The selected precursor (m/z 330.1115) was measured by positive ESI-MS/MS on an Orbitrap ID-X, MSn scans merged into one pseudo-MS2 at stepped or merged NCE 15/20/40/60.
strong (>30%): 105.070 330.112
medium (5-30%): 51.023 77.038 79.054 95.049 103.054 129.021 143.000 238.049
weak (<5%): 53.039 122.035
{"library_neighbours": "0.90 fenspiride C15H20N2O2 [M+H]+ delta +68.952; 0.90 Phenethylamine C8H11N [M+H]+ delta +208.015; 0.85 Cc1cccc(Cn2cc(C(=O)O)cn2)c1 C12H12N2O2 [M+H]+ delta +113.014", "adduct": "[M+H]+", "neutral_mass": "329.1043", "formula": "C16H16ClN5O", "diagnostic_ions": "77.038 = phenyl", "groups": "amide, benzene ring, pyrazole, aryl chloride", "smiles": "Cc1ccccc1Cn1cc(NC(=O)c2nn(C)cc2Cl)cn1"}
